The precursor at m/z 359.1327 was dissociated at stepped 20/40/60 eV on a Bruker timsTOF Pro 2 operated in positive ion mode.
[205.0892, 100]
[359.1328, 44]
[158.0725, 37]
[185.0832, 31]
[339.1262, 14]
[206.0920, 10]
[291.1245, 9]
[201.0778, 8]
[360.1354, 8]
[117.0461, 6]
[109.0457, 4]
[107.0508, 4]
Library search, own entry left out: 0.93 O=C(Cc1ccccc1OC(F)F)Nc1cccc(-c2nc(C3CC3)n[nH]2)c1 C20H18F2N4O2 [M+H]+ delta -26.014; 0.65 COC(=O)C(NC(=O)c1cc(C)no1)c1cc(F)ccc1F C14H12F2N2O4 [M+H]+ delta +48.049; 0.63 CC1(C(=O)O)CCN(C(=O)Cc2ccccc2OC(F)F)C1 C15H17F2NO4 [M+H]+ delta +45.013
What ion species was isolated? [M+H]+
Candidate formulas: C18H19FN4OS (-2.6 ppm), C18H16F2N4O2 (+3.6 ppm), C10H24ClN6O4P (-8.6 ppm), C12H21ClF2N4O4 (+9.7 ppm); 90 CHNOPSFCl formulas within 10 ppm
MolecularFormula: C18H16F2N4O2
Losses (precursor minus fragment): FH (hydrogen fluoride) to 339.1262
Name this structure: 2-[2-(difluoromethoxy)phenyl]-N-[3-(5-methyl-1H-1,2,4-triazol-3-yl)phenyl]acetamide
Putative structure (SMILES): Cc1nc(-c2cccc(NC(=O)Cc3ccccc3OC(F)F)c2)n[nH]1
